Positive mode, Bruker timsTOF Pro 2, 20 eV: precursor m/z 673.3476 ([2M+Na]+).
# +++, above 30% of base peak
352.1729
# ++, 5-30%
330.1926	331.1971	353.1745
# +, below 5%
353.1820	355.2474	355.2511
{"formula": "C19H23N3O2", "precursor_ion": "C38H46N6NaO4+"}
